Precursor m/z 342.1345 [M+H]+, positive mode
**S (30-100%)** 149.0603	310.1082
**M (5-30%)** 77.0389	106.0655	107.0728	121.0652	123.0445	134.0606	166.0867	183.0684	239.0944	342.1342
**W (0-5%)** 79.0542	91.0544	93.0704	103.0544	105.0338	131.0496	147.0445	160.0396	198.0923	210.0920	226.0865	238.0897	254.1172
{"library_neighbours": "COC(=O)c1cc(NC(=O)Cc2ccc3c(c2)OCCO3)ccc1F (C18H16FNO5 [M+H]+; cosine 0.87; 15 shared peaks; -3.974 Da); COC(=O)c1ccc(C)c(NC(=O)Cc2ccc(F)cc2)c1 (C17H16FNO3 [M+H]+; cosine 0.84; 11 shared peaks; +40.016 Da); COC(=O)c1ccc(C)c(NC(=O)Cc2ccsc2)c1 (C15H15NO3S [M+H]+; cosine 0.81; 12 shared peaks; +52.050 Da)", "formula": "C19H19NO5", "fragments": "310.1082 C18H16NO4+; 166.0867 C9H12NO2+; 149.0603 C9H9O2+; 134.0606 C8H8NO+; 123.0445 C7H7O2+; 121.0652 C8H9O+; 106.0655 C7H8N+; 77.0389 C6H5+", "neutral_losses": "CH4O (methanol) to 310.1082", "rdbe": "11", "groups": "ester; amide; methoxy; benzene ring", "smiles": "COC(=O)c1ccc(C)c(NC(=O)Cc2ccc3c(c2)OCCO3)c1", "instrument": "Bruker timsTOF Pro 2", "collision_energy": "20/40/60 eV combined", "ccs": "185.4"}
